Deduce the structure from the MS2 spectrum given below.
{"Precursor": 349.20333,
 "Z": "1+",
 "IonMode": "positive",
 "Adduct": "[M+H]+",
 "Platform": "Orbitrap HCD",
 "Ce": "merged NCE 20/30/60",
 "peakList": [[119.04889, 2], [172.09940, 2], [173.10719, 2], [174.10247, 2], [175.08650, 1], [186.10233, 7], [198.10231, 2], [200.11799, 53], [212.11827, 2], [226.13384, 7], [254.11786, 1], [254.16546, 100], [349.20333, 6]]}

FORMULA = C21H24N4O
NAME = 2,4-dimethyl-7-{3-[(pyridin-4-yloxy)methyl]piperidin-1-yl}-1,8-naphthyridine
SMILES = c1cc(OCC2CCCN(c3ccc4c(C)cc(C)nc4n3)C2)ccn1
